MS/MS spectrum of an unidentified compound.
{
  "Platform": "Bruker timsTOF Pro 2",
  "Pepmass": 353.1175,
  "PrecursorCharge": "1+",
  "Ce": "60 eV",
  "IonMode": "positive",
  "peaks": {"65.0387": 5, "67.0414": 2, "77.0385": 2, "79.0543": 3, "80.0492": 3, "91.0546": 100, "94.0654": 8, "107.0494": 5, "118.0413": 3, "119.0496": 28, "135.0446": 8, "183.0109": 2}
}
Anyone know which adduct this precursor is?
[M+H]+
What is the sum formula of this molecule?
C16H20N2O5S
Propose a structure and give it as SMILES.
NC(=O)C12CCOCC1CN(S(=O)(=O)c1cccc3c1OCC3)C2
Annotated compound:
(3aR,7aR)-2-(2,3-dihydro-1-benzofuran-7-sulfonyl)-octahydropyrano[3,4-c]pyrrole-7a-carboxamide
